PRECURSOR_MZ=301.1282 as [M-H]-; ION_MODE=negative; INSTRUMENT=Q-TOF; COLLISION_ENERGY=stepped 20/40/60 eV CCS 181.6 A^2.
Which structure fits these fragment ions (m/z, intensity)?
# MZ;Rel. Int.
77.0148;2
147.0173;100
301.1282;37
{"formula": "C13H17F3N4O", "groups": "amide, tertiary amine, piperidine, pyrimidine, trifluoromethyl", "smiles": "CCN1CCCC(NC(=O)c2cnc(C(F)(F)F)nc2)C1"}
